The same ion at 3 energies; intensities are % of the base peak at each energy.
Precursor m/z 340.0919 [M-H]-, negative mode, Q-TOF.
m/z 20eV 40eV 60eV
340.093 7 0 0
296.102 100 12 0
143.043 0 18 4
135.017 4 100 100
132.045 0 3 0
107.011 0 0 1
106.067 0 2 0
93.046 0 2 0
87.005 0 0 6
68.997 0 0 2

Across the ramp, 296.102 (C14H13F3N3O-) is the base peak at the low end and 135.017 (C4H2F3N2-) at the high end.
FORMULA: C15H14F3N3O3
SMILES: CC(C(=O)Nc1cccc(CC(=O)O)c1)n1ccc(C(F)(F)F)n1
NAME: 2-(3-{2-[3-(trifluoromethyl)-1H-pyrazol-1-yl]propanamido}phenyl)acetic acid
